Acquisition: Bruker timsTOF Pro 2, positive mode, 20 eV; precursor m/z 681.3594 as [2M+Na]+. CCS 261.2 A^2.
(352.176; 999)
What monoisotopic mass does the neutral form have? 329.1852. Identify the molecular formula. C17H23N5O2.
